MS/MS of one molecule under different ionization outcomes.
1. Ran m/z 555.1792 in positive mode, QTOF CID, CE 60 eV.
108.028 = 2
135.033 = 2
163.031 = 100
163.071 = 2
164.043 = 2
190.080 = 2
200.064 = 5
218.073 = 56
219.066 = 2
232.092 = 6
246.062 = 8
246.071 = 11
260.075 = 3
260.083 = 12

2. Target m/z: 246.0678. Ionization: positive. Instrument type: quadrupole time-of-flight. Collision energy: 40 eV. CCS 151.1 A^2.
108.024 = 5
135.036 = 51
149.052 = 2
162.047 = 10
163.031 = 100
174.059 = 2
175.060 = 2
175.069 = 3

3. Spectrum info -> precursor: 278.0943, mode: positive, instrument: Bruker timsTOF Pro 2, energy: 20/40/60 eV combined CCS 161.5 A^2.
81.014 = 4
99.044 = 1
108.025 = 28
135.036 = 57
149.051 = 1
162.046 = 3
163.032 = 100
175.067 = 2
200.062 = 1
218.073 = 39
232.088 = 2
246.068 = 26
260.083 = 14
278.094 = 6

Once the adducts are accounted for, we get 277.0860 from 555.1792 as [2M+H]+, 277.0867 from 246.0678 as [M+H-CH3OH]+, 277.0870 from 278.0943 as [M+H]+.
formula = C13H12FN3O3
fragments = from the [M+H]+ precursor, 260.083 C13H11FN3O2+; 246.068 C12H9FN3O2+; 218.073 C11H9FN3O+; 163.032 C8H4FN2O+; 135.036 C7H4FN2+
smiles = C1(NC(=O)c2cc(F)cc3[nH]cnc23)(C(=O)OC)CC1
name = methyl 1-(6-fluoro-1H-1,3-benzodiazole-4-amido)cyclopropane-1-carboxylate
